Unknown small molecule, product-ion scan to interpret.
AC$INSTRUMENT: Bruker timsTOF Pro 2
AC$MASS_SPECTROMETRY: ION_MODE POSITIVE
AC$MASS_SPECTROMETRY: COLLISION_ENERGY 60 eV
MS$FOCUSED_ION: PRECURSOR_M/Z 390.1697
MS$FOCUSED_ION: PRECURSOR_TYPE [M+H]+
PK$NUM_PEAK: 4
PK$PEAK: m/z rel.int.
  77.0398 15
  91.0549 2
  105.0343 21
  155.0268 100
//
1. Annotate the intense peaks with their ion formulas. 155.0268 C8H8ClO+, 105.0343 C7H5O+, 77.0398 C6H5+
2. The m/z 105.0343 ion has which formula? C7H5O+
3. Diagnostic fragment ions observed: 77.0398 = phenyl
4. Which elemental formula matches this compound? C19H24ClN5O2
5. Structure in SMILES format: COc1ccc(CNC2CCN(c3nc(C(N)=O)nc(C)c3C)C2)cc1Cl
